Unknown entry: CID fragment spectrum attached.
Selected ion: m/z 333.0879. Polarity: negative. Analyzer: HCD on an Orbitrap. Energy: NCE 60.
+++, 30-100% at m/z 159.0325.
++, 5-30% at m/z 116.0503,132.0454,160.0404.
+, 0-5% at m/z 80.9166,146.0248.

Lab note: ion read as [M-H]-, so M = 333.0879 + 1.0073 = 334.0952 Da.
A 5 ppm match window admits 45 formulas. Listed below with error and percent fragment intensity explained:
C19H14N2O4 -0.5 ppm, 97%
C9H12F2N8O4 +0.7 ppm, 97%
C11H18N4O6S +1.4 ppm, 97%
C14H15ClN6O2 +2.0 ppm, 97%
C13H15N6O3P +2.5 ppm, 97%
Equal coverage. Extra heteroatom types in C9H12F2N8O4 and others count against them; C19H14N2O4 stands (-0.5 ppm, RDBE 14).
Fragments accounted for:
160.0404 C9H6NO2-, loss of C10H7NO2
159.0325 C9H5NO2-, loss of C10H8NO2
146.0248 C8H4NO2-, loss of C11H9NO2
132.0454 C8H6NO-, loss of C11H7NO3
116.0503 C8H6N-, loss of C11H7NO4
Fragment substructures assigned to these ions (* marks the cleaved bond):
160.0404 *C(*)N1C(=O)c2ccccc2C1=O
159.0325 *C(*)N1C(=O)c2ccccc2C1=O
146.0248 *N1C(=O)c2ccccc2C1=O
116.0503 *c1c[nH]c2ccccc12
So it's O=C(O)C(Cc1c[nH]c2ccccc12)N1C(=O)c2ccccc2C1=O, which fits C19H14N2O4.
Which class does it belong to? Indolyl carboxylic acids and derivatives
